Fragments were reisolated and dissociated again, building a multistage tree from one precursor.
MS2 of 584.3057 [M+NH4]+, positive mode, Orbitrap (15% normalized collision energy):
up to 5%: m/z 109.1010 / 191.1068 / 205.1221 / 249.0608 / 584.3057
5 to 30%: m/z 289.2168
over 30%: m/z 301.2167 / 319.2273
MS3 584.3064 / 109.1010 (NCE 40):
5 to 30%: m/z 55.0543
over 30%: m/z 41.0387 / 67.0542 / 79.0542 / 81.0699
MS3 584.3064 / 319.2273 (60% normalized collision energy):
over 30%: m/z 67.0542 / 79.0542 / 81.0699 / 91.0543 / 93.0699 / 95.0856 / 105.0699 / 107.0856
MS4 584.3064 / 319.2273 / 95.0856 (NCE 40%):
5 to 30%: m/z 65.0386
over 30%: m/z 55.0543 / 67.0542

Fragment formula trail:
C29H46NO11+, minus C21H33NO11 gives C8H13+
C29H46NO11+, minus C9H15NO8 gives C20H31O3+, minus C13H20O3 gives C7H11+
Q: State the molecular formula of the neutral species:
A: C29H42O11
Q: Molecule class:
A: Lipids and lipid-like molecules > Prenol lipids > Terpene glycosides
Q: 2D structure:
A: C=C1CCC2C(C)(COC3OC(COC(=O)CC(=O)O)C(O)C(O)C3O)CCCC2(C)C1CCC1=CCOC1=O
